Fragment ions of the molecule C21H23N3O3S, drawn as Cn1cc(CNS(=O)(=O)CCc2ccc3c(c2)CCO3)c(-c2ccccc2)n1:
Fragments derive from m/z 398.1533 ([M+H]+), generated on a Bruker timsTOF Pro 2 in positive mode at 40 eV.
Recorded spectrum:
>30%: m/z 159.092, 171.092
5-30%: m/z 130.065, 144.081, 147.081, 186.103
<5%: m/z 91.055, 103.055, 115.054, 119.086, 154.066, 188.119, 234.070
